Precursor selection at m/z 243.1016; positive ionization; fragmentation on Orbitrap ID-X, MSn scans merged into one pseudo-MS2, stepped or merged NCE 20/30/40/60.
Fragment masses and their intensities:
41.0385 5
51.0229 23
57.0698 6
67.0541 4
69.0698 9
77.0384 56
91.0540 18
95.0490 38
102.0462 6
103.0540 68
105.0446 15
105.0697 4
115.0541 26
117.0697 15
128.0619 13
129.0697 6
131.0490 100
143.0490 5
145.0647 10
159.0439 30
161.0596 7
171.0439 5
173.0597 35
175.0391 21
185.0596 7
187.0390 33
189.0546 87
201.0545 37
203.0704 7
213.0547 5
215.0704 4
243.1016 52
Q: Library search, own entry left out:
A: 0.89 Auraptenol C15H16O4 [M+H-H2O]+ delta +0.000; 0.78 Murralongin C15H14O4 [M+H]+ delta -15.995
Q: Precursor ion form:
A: [M+H-H2O]+
Q: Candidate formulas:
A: C15H16O4 (+0.1 ppm), C10H19F3O2S (-3.4 ppm), C9H17N4O3P (+4.1 ppm), C8H13F5N4 (-4.4 ppm); 10 CHNOPSFCl formulas within 5 ppm
Q: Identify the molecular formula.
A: C15H16O4
Q: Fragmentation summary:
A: 201.0545 C12H9O3+, 189.0546 C11H9O3+, 131.0490 C9H7O+, 103.0540 C8H7+, 77.0384 C6H5+
Q: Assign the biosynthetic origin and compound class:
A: Shikimates and Phenylpropanoids; Coumarins
Q: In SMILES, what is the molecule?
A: COc1ccc2ccc(=O)oc2c1CC=C(C)CO
Q: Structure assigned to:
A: Micromarin F
